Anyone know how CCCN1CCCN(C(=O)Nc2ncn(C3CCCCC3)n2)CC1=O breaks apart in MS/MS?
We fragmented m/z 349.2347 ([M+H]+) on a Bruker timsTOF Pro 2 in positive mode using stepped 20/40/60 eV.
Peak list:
(349.235,100)
(111.031,33)
(157.134,31)
(155.119,27)
(193.109,16)
(129.140,6)
(86.098,6)
(183.114,5)
(267.157,3)
(290.162,3)
(208.083,3)
(72.082,2)
